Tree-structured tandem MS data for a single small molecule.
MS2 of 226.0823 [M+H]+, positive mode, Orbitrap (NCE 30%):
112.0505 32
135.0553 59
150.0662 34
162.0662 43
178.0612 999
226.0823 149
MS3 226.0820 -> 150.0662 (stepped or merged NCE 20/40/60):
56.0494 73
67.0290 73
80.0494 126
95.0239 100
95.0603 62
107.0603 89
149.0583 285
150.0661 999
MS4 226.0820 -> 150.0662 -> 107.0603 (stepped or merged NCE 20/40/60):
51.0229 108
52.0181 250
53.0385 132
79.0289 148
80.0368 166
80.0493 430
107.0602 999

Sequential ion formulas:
C9H12N3O4+ -(C2H4O3)-> C7H8N3O+ -(CHNO)-> C6H7N2+
formula	C9H11N3O4
class	Ethers
smiles	c1cn2c(nc1=N)OC1C(O)C(CO)OC12
